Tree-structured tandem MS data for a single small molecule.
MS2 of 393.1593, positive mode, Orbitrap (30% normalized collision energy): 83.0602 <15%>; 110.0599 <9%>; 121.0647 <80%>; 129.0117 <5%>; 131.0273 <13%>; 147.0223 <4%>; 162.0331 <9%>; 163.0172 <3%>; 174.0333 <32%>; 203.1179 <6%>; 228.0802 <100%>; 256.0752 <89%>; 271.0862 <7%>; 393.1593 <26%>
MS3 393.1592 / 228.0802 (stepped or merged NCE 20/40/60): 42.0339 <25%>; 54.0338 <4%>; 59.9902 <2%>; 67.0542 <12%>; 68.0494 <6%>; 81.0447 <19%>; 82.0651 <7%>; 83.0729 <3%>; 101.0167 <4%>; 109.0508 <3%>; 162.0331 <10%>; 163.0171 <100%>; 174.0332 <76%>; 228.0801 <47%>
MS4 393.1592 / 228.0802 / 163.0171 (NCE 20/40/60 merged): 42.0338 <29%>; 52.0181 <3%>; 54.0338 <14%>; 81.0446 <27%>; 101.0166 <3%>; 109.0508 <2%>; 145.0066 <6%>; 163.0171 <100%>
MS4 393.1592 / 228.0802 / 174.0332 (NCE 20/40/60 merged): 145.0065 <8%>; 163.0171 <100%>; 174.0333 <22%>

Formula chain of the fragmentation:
C18H25N4O4S+, minus C9H11NO2 gives C9H14N3O2S+, minus C4H6 gives C5H8N3O2S+
ADDUCT	[M+H]+
FORMULA	C18H24N4O4S
NAME	N-[(3-METHOXYPHENYL)METHYL]-1-[(1-METHYL-1H-IMIDAZOL-4-YL)SULFONYL]PIPERIDINE-4-CARBOXAMIDE
SMILES	COc1cccc(CNC(=O)C2CCN(S(=O)(=O)c3cn(C)cn3)CC2)c1
